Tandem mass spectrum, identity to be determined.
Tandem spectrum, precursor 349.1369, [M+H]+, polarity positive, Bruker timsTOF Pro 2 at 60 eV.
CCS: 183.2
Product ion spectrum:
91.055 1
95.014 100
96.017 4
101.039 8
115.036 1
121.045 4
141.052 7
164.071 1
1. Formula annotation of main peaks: 141.052 C8H7F2+; 121.045 C8H6F+
2. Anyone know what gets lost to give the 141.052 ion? C10H12N2O3
3. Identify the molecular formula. C18H18F2N2O3
4. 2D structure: C(C)(NC(=O)C1CCCN1C(=O)c1ccco1)c1ccc(F)c(F)c1
